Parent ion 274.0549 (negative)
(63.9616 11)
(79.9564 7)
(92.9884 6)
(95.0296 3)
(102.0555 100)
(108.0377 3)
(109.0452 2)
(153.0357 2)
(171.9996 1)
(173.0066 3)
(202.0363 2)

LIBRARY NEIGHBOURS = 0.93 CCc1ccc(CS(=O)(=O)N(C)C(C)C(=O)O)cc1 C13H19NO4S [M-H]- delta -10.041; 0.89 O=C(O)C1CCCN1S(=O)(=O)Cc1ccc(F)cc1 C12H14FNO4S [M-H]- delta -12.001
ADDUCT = [M-H]-
FORMULA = C11H14FNO4S
RDBE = 5
NAME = 2-[N-methyl(4-fluorophenyl)methanesulfonamido]propanoic acid
SMILES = Fc1ccc(CS(=O)(=O)N(C)C(C)C(=O)O)cc1
INSTRUMENT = Bruker timsTOF Pro 2
COLLISION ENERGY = 40 eV
CCS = 164.8
